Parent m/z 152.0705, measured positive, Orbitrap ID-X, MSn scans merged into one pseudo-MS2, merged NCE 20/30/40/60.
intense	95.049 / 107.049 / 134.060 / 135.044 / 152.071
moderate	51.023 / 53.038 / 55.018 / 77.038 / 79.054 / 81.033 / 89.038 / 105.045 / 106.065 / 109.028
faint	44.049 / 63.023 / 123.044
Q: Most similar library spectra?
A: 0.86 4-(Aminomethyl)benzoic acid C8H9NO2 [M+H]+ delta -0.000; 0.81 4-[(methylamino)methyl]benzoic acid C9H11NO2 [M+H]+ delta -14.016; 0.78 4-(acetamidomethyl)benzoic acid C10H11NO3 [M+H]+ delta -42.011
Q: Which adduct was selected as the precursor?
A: [M+H-H2O]+
Q: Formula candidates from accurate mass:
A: C8H11NO3 (-0.6 ppm), C6H13F2NS (+0.7 ppm)
Q: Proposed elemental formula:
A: C8H11NO3
Q: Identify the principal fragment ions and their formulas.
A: 135.044 C8H7O2+; 134.060 C8H8NO+; 107.049 C7H7O+; 106.065 C7H8N+; 95.049 C6H7O+; 81.033 C5H5O+; 79.054 C6H7+; 77.038 C6H5+
Q: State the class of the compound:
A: Benzenoids > Phenols > Benzenediols
Q: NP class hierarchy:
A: Alkaloids / Tyrosine alkaloids / Phenylethylamines
Q: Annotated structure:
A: NCC(O)c1ccc(O)c(O)c1
Q: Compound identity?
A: norepinephrine
Q: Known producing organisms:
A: Vicia faba, Portulaca oleracea, Homo sapiens, Portulaca grandiflora
